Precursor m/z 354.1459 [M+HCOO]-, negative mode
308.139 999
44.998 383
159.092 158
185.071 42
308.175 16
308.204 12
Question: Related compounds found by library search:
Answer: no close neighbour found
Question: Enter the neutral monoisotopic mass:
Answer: 309.1477
Question: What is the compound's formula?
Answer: C18H19N3O2
Question: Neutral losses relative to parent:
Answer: CH2O2 (formic acid from the adduct) to 308.139
Question: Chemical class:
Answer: Benzenoids > Benzene and substituted derivatives
Question: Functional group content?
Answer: methoxy; urea; benzene ring; indole
Question: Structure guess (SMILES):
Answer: COc1ccccc1NC(=O)NCCc1c[nH]c2ccccc12
Question: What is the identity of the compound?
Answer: 1-[2-(1H-indol-3-yl)ethyl]-3-(2-methoxyphenyl)urea
Question: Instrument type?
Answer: Orbitrap ID-X
Question: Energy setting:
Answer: NCE 15
